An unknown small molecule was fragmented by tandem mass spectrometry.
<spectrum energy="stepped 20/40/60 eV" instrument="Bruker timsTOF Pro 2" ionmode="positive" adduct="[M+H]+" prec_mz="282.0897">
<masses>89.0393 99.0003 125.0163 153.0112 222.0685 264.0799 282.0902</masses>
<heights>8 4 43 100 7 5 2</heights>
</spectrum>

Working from [M+H]+: M = 282.0897 - 1.0073 = 281.0824 Da.
Mass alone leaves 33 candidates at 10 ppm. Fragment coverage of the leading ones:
C14H16ClNO3 +2.0 ppm, 100%
C13H16NO4P +2.6 ppm, 100%
C12H12FN3O4 +4.4 ppm, 100%
C12H13ClFN5 -6.9 ppm, 97%
In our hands C14H16ClNO3 and C13H16NO4P covered the product ions equally; we went with C14H16ClNO3 (+2.0 ppm, RDBE 7).
Subformula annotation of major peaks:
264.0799 C14H15ClNO2+, loss of water (H2O)
222.0685 C12H13ClNO+, loss of acetic acid (C2H4O2)
153.0112 C8H6ClO+, loss of C6H11NO2
125.0163 C7H6Cl+, loss of C7H11NO3; chlorobenzyl
89.0393 C7H5+, loss of C7H12ClNO3
Structural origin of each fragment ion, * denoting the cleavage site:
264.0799 *C(=O)CC1CCCN1C(=O)c1ccc(Cl)cc1C
222.0685 *C1CCCN1C(=O)c1ccc(Cl)cc1C
153.0112 *C(=O)c1ccc(Cl)cc1C
125.0163 *c1ccc(Cl)cc1C
Verdict: C(=O)(c1ccc(Cl)cc1C)N1CCCC1CC(=O)O (formula C14H16ClNO3).
Chiral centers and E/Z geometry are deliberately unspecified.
